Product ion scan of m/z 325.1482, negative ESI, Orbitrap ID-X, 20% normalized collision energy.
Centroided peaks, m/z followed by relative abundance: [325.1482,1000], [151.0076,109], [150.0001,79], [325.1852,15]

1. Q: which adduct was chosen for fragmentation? [M-H]-
2. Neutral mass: 326.1565
3. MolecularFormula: C18H22N4S
4. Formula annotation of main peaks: 151.0076 C5H3N4S-, 150.0001 C5H2N4S-
5. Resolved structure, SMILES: Cc1cc(C(C)(C)C)cc(C)c1CSc1ncnc2nc[nH]c12
